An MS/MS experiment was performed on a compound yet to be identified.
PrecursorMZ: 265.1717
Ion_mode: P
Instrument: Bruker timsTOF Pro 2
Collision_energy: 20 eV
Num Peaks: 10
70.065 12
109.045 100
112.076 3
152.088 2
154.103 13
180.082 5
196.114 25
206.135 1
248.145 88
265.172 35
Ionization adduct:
[M+H]+
neutral_monoisotopic_mass:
264.1638
Parent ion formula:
C15H22FN2O+
Annotate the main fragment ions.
248.145 C15H19FNO+; 196.114 C11H15FNO+; 180.082 C10H11FNO+; 154.103 C9H13FN+; 109.045 C7H6F+; 70.065 C4H8N+
Which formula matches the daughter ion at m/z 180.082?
C10H11FNO+
Losses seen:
H3N (ammonia) to 248.145
Which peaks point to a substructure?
109.045 = fluorobenzyl
Neutral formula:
C15H21FN2O
Calculate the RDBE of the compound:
6
Functional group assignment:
amide; primary amine; benzene ring; aryl fluoride
Structural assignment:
CCN(Cc1cccc(F)c1)C(=O)CC1(N)CCC1
